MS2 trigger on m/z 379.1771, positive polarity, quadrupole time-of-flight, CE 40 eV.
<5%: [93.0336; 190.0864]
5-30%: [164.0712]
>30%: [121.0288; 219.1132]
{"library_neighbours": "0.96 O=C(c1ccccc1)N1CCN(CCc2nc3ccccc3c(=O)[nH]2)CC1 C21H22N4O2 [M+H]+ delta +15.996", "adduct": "[M+H]+", "formula": "C21H22N4O3", "precursor_ion": "C21H23N4O3+", "fragments": "219.1132 C12H15N2O2+, 190.0864 C11H12NO2+, 164.0712 C9H10NO2+, 121.0288 C7H5O2+, 93.0336 C6H5O+", "rdbe": "13", "name": "3-(4-{[5-(2-methylphenyl)-1,3,4-oxadiazol-2-yl]methyl}piperazine-1-carbonyl)phenol", "smiles": "Cc1ccccc1-c1nnc(CN2CCN(C(=O)c3cccc(O)c3)CC2)o1"}
